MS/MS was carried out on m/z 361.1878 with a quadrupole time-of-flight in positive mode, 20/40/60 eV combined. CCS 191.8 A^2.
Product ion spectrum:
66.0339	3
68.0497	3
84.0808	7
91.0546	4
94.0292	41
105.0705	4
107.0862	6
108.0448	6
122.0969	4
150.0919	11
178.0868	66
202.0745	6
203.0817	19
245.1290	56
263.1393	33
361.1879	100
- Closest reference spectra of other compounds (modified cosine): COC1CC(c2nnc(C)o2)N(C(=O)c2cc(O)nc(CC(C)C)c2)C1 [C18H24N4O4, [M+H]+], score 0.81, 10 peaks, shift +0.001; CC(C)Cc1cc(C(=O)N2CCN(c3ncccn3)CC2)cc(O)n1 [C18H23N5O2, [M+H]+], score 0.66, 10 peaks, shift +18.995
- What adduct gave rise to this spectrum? [M+H]+
- Neutral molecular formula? C18H24N4O4
- Formula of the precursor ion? C18H25N4O4+
- Assign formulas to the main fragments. 263.1393 C14H19N2O3+; 245.1290 C14H17N2O2+; 203.0817 C11H11N2O2+; 178.0868 C10H12NO2+; 94.0292 C5H4NO+
- Proposed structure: C1C(O)CN(C(=O)c2cc(O)nc(CC(C)C)c2)C1c1nnc(CC)o1
